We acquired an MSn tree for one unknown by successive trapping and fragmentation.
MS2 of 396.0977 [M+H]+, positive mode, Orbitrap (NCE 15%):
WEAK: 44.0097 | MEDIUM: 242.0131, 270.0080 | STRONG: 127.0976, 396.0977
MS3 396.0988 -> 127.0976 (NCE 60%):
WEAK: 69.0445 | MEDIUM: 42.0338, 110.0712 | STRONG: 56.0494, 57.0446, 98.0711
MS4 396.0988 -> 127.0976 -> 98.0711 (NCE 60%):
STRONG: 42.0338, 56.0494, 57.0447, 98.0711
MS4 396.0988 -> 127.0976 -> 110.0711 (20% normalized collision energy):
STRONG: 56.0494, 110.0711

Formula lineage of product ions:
C17H20Cl2N5O2+ -(C12H9Cl2NO2)-> C5H11N4+ -(CH3N)-> C4H8N3+
C17H20Cl2N5O2+ -(C12H9Cl2NO2)-> C5H11N4+ -(H3N)-> C5H8N3+
{"formula": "C17H19Cl2N5O2", "smiles": "Cc1nnc(CNC(=O)C2CCCN2C(=O)c2cc(Cl)ccc2Cl)n1C", "name": "1-(2,5-dichlorobenzoyl)-N-[(4,5-dimethyl-4H-1,2,4-triazol-3-yl)methyl]pyrrolidine-2-carboxamide"}
